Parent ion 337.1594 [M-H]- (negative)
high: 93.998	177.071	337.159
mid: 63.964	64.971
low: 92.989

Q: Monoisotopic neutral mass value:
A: 338.1664
Q: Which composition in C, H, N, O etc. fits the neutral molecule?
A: C17H26N2O3S
Q: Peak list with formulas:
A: 177.071 C6H13N2O2S-; 93.998 CH4NO2S-; 64.971 HO2S-; 63.964 O2S-
Q: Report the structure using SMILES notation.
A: CNS(=O)(=O)C1CCCN(C(=O)CCc2ccc(C)cc2C)C1
Q: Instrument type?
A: Bruker timsTOF Pro 2
Q: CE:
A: stepped 20/40/60 eV
Q: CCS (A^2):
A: 180.9
